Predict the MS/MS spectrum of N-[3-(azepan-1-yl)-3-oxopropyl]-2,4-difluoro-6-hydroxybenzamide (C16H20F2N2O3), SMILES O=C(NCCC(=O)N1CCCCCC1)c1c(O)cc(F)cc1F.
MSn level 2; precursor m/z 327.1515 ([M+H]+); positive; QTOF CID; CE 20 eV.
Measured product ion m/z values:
#m/z (Th)	I	assignment
100.113	52	C6H14N+
154.124	21	C9H16NO+
157.011	6	C7H3F2O2+
171.150	94	C9H19N2O+
186.037	9	C8H6F2NO2+
197.129	3	C10H17N2O2+
228.047	36	C10H8F2NO3+
327.152	100	C16H21F2N2O3+
